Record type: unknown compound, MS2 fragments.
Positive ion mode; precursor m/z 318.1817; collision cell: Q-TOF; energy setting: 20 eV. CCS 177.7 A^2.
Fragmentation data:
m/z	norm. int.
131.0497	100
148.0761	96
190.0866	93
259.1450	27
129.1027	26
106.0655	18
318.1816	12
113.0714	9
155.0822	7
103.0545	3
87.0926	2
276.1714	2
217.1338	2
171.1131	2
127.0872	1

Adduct [M+H]+ -> M = 318.1817 - 1.0073 = 317.1744 Da
Of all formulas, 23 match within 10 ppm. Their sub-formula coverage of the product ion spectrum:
C8H25FN7O3P +1.2 ppm, 89%
C17H23N3O3 +1.5 ppm, 99%
C10H20FN9O2 +6.4 ppm, 74%
Fragment-based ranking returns C17H23N3O3; error = +1.5 ppm, RDBE = 8.
Candidate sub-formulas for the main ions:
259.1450 C15H19N2O2+, loss of C2H5NO
190.0866 C11H12NO2+, loss of C6H12N2O
148.0761 C9H10NO+, loss of C8H14N2O2
131.0497 C9H7O+, loss of C8H17N3O2
129.1027 C6H13N2O+, loss of C11H11NO2
Substructure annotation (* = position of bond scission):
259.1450 *C(CC(=O)N1CCN(C(C)=O)CC1)c1ccccc1
190.0866 *C(=O)CC(NC(C)=O)c1ccccc1
148.0761 *C(NC(C)=O)c1ccccc1
131.0497 *C(=O)CC(*)c1ccccc1
The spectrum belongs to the C17H23N3O3 compound CC(=O)NC(CC(=O)N1CCN(C(C)=O)CC1)c1ccccc1.
